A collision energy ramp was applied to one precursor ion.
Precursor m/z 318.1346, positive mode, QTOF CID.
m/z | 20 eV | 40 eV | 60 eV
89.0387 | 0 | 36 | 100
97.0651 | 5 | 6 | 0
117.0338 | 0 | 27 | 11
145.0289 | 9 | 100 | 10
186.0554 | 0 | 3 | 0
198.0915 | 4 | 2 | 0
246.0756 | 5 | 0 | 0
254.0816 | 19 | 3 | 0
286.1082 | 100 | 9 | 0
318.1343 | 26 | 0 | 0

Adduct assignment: [M+H]+
What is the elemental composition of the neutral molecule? C17H19NO5
SMILES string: COCC1CC(OC)CN1C(=O)c1cc2ccccc2c(=O)o1
